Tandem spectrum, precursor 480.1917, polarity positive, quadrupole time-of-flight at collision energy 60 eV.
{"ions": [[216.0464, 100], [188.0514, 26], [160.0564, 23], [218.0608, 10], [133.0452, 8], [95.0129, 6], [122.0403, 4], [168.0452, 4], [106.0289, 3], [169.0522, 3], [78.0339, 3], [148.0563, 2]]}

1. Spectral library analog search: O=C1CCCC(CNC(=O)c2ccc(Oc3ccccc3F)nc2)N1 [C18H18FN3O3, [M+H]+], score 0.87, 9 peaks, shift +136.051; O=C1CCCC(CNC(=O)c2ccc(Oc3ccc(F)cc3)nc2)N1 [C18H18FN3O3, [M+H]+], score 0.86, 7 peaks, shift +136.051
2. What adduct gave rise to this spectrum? [M+H]+
3. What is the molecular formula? C24H25F4N3O3
4. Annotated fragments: 218.0608 C12H9FNO2+, 160.0564 C7H8F2NO+, 106.0289 C6H4NO+
5. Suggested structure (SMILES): O=C(c1ccc(Oc2ccccc2F)nc1)N1CCC(C2CCCN(C(=O)C(F)(F)F)C2)CC1
